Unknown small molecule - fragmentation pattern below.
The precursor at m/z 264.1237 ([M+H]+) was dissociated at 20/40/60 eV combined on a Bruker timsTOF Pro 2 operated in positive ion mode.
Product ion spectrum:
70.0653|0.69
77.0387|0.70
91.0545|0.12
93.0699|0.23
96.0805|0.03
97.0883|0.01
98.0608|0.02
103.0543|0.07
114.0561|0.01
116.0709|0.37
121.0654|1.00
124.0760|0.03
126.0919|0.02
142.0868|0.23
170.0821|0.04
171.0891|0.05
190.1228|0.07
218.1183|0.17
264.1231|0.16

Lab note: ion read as [M+H]+, so M = 264.1237 - 1.0073 = 263.1164 Da.
My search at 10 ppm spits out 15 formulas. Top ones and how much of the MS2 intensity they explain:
C14H17NO4 +2.5 ppm, 100%
C8H18N5O3P +6.5 ppm, 98%
C12H14FN5O -6.9 ppm, 82%
C7H14FN7O3 +8.4 ppm, 96%
C14H17NO4 is favoured by the fragmentation data (+2.5 ppm; RDBE 7).
Diagnostic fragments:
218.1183 C13H16NO2+, loss of formic acid (or H2O + CO) (CH2O2)
142.0868 C7H12NO2+, loss of C7H6O2
121.0654 C8H9O+, loss of C6H9NO3
116.0709 C5H10NO2+, loss of C9H8O2
103.0543 C8H7+, loss of C6H11NO4
93.0699 C7H9+, loss of C7H9NO4
91.0545 C7H7+, loss of C7H11NO4
77.0387 C6H5+, loss of C8H13NO4; phenyl
70.0653 C4H8N+, loss of C10H10O4; pyrrolinium (proline/pyrrolidine immonium)
Portions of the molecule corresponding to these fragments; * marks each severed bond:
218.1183 *C1CCCN1C(=O)C(C)Oc1ccccc1
142.0868 *OC(C)C(=O)N1CCCC1*
121.0654 *C(C)Oc1ccccc1
116.0709 *N1CCCC1C(=O)O
Note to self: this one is OC(=O)C1CCCN1C(=O)C(C)Oc1ccccc1, C14H17NO4.
